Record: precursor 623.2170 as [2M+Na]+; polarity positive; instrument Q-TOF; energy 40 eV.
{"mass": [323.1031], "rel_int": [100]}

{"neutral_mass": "300.1135", "formula": "C14H13FN6O", "precursor_ion": "C28H26F2N12NaO2+"}
